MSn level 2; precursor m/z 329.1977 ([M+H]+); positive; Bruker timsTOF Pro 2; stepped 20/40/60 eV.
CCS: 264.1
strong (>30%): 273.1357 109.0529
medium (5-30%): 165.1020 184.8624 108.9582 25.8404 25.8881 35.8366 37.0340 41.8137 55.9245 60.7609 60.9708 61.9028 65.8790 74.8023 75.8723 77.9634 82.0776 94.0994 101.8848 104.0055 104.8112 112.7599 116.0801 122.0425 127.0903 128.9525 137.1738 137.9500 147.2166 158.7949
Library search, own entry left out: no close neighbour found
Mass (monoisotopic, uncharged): 328.1899
What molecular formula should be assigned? C18H24N4O2
Exercise: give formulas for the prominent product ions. 273.1357 C14H17N4O2+; 165.1020 C9H13N2O+; 109.0529 C4H5N4+
Translate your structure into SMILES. CC1COc2ccccc2CN1C(=O)Nc1ccnn1C(C)(C)C
